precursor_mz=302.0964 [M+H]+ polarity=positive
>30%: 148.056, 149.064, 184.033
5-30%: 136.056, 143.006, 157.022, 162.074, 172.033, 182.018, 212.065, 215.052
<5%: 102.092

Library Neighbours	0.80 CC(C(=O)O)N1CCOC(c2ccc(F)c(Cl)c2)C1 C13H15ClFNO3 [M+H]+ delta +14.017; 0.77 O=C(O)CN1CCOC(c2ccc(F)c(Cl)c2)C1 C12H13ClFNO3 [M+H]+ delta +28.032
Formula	C14H17ClFNO3
Groups	carboxylic acid; tertiary amine; benzene ring; morpholine; aryl fluoride; aryl chloride
Smiles	CCC(C(=O)O)N1CCOC(c2ccc(F)cc2Cl)C1
Instrument	Bruker timsTOF Pro 2
Collision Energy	40 eV
Ccs	166.0
